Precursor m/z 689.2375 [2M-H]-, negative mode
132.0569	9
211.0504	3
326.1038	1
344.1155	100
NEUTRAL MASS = 345.1226
FORMULA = C19H15N5O2
FRAGMENTS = 344.1155 C19H14N5O2-; 211.0504 C12H7N2O2-; 132.0569 C7H6N3-
RDBE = 15
SMILES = n12cc(C(=O)Nc3cccc(Oc4ccncc4)c3)ccc1nnc2C
INSTRUMENT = Bruker timsTOF Pro 2
COLLISION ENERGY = stepped 20/40/60 eV
CCS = 253.3
